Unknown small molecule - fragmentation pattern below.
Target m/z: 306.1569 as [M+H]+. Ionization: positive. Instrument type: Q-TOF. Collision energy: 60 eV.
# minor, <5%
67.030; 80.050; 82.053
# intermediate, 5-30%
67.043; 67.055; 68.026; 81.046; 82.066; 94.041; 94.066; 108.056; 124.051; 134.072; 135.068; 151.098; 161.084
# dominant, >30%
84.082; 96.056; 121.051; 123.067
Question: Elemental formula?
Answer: C14H19N5O3
Question: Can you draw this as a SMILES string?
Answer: CCOC(=O)N1CCCC(c2nc(-c3nc(C)c[nH]3)no2)C1
